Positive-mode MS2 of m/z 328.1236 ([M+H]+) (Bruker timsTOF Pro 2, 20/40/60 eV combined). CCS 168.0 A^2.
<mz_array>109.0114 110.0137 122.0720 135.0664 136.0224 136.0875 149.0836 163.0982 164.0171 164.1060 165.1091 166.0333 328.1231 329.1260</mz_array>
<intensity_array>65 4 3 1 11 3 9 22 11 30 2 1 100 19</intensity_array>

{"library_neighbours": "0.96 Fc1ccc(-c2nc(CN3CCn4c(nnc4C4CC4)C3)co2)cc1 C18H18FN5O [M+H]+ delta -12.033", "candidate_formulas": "C14H22N3O2PS (-2.2 ppm), C16H17N5OS (+2.9 ppm), C8H16ClF2N9O (+8.8 ppm); 50 CHNOPSFCl formulas within 10 ppm", "formula": "C16H17N5OS", "precursor_ion": "C16H18N5OS+", "smiles": "c1csc(-c2nc(CN3CCn4c(nnc4C4CC4)C3)co2)c1"}
